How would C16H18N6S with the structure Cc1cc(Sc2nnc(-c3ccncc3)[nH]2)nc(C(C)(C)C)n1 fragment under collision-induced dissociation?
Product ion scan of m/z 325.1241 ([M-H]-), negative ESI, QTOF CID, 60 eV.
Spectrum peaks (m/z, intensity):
- > 30 %: 177.0248; 181.0806
- 5–30 %: 104.0371; 145.0526; 148.0104; 165.0480; 173.0821; 189.1139
- ≤ 5 %: 57.9759; 138.0250; 173.0855; 189.1186
Ion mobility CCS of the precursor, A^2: 188.4
